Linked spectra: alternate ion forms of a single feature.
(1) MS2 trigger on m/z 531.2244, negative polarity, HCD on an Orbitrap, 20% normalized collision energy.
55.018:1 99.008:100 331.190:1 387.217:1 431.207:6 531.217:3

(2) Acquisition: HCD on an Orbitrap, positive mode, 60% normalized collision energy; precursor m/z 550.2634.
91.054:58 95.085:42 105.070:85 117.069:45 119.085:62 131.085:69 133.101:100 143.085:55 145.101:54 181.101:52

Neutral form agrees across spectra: 532.2317 from 531.2244 as [M-H]-, 532.2296 from 550.2634 as [M+NH4]+.
Q: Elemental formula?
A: C28H36O10
Q: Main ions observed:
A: from the [M+NH4]+ precursor, 133.101 C10H13+, 131.085 C10H11+, 119.085 C9H11+, 105.070 C8H9+, 91.054 C7H7+
Q: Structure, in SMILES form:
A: C=C1CCC2C(C)(COC(=O)CCC(=O)O)C(OC(=O)CCC(=O)O)CCC2(C)C1C=CC1=CCOC1=O
Q: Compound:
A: Dehydroandrographolide succinate
